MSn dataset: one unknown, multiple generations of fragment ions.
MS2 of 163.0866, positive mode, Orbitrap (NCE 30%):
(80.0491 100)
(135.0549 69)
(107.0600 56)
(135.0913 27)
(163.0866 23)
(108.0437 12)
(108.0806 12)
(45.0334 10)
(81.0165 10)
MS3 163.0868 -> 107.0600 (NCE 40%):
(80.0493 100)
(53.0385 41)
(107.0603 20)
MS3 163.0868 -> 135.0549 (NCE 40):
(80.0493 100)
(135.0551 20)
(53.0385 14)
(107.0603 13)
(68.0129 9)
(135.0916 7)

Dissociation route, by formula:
C9H11N2O+ -(C3H4O)-> C6H7N2+
C9H11N2O+ -(C2H4)-> C7H7N2O+
Question: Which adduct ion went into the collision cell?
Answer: [M+H-H2O]+
Question: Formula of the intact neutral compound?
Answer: C9H12N2O2
Question: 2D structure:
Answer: CCn1cc(C(=O)O)c(C2CC2)n1
